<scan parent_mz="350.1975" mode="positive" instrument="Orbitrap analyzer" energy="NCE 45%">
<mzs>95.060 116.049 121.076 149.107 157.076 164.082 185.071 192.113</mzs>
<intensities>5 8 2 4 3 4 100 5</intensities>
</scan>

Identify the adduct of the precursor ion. [M+H]+
What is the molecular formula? C20H23N5O
Which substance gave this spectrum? 4-(1-methyl-1H-pyrazol-5-yl)-1-(1-methyl-3-phenyl-1H-pyrazole-5-carbonyl)piperidine
Report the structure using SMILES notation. C1(c2ccnn2C)CCN(C(=O)c2cc(-c3ccccc3)nn2C)CC1
